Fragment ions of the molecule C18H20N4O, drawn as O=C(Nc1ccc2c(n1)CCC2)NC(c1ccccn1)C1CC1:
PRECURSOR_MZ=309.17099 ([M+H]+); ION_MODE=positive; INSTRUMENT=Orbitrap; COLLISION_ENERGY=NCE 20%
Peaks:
MAJOR | 132.08057 [C9H10N+] 149.10721 [C9H13N2+] 161.07088 [C9H9N2O+]
MINOR | 135.09150 [C8H11N2+]
